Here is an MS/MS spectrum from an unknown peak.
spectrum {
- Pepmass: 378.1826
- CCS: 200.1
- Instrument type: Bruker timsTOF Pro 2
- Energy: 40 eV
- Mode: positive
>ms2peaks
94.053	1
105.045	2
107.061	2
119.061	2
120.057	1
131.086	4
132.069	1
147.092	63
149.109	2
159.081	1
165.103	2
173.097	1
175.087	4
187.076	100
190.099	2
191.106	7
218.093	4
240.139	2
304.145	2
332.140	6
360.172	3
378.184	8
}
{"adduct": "[M+H]+", "precursor_ion": "C22H24N3O3+", "formula": "C22H23N3O3", "smiles": "c1(N2CCCC(NC(=O)c3oc4c(C)ccc(C)c4c3C)C2=O)cccnc1"}
